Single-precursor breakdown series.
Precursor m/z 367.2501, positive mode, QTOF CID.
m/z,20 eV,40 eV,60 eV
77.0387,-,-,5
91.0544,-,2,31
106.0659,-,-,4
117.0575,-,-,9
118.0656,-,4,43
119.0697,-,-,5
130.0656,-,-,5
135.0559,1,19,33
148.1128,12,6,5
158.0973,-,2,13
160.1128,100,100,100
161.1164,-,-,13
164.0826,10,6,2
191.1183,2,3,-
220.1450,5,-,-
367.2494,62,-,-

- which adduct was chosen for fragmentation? [M+H]+
- What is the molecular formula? C22H30N4O
- Candidate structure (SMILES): CC(C)(C)n1nc(C2CC2)cc1C(=O)NCc1ccccc1N1CCCC1
